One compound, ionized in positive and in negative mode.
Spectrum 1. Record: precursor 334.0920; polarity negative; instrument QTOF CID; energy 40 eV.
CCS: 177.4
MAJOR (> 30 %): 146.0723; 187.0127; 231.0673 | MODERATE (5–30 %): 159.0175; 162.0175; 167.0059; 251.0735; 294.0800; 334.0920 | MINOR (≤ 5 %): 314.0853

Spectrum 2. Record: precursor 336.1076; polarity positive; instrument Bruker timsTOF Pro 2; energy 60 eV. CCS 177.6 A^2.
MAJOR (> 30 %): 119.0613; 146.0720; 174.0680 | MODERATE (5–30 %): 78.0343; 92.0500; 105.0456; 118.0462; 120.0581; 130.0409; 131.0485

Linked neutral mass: 335.0993 from 334.0920 as [M-H]-; 335.1003 from 336.1076 as [M+H]+
Which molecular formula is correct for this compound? C15H12F3N5O
Assign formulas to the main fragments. from the [M-H]- precursor, 294.0800 C15H9FN5O-, 187.0127 C7H2F3N2O-, 167.0059 C7HF2N2O-, 159.0175 C6H2F3N2-, 146.0723 C8H8N3-
Tentative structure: Cc1nn(C)c2ncc(C(=O)Nc3cc(C(F)(F)F)ccn3)cc12
